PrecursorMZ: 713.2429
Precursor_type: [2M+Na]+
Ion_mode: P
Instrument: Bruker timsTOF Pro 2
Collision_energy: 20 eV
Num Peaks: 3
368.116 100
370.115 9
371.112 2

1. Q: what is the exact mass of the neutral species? 345.1259
2. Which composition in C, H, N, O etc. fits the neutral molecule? C16H19N5O2S
